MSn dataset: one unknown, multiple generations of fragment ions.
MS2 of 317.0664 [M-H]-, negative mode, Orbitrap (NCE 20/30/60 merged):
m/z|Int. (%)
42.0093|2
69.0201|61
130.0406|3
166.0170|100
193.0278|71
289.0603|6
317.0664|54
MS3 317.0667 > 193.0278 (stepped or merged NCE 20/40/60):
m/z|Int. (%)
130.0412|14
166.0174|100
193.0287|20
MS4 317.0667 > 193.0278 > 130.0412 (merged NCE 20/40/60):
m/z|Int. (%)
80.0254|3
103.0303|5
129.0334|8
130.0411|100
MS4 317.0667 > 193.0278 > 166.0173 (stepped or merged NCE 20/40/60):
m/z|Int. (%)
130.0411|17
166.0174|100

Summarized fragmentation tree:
C12H10ClN8O- -(C4H4N4O)-> C8H6ClN4- -(CHN)-> C7H5ClN3-
{"formula": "C12H11ClN8O", "smiles": "O=C(CCn1cnnn1)Nc1cc(Cl)ccc1-n1cncn1"}
